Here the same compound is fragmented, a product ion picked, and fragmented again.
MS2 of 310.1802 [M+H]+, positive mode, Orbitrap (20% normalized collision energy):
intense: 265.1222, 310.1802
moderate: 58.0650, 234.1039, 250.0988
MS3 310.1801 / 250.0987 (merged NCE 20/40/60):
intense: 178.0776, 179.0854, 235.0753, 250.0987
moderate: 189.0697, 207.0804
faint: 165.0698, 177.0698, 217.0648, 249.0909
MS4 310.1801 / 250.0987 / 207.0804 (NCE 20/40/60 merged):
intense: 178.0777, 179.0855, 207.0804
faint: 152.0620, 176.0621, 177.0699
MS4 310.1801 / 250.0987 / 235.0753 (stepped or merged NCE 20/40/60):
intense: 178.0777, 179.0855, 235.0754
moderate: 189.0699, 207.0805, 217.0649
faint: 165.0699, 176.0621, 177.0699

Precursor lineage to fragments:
C20H24NO2+, minus C3H10N gives C17H14O2+, minus C2H3O gives C15H11O+
C20H24NO2+, minus C3H10N gives C17H14O2+, minus CH3 gives C16H11O2+
FORMULA: C20H23NO2
NP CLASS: Alkaloids > Tyrosine alkaloids
SMILES: COc1cc(CCN(C)C)c2ccc3ccccc3c2c1OC
NAME: Atherosperminine
